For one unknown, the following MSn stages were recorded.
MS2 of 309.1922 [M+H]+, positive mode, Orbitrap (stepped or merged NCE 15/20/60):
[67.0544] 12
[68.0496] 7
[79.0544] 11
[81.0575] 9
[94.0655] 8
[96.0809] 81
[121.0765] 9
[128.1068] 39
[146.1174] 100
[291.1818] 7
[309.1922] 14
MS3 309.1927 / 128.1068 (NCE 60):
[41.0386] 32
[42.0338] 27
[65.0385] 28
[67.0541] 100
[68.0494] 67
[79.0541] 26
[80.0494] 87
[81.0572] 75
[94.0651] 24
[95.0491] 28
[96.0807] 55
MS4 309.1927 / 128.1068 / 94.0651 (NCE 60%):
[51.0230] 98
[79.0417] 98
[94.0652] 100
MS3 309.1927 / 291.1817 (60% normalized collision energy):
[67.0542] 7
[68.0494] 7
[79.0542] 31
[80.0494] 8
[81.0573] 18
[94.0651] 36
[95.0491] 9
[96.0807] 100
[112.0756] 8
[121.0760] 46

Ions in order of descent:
C15H25N4O3+, minus C8H11N3O2 gives C7H14NO+, minus CH6O gives C6H8N+
C15H25N4O3+, minus H2O gives C15H23N4O2+
Q: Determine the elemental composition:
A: C15H24N4O3
Q: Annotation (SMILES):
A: COCC1(O)CCN(C(=O)NC2CCc3[nH]ncc3C2)CC1
